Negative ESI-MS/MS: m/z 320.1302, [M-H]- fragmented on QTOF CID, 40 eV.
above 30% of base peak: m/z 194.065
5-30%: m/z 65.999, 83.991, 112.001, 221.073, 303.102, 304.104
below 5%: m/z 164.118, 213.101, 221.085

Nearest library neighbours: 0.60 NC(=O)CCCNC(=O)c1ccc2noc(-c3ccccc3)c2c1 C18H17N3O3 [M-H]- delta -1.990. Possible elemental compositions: C17H20FNO4 (-0.5 ppm), C13H19N7OS (+0.9 ppm), C11H21FN5O3P (+2.7 ppm); 38 CHNOPSFCl formulas within 10 ppm. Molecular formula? C13H19N7OS. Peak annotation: 304.104 C12H14N7OS-, 83.991 C3H2NS-. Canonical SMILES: NCCc1nc(C(=O)N2CCCC(Cc3nnn[nH]3)C2)cs1.
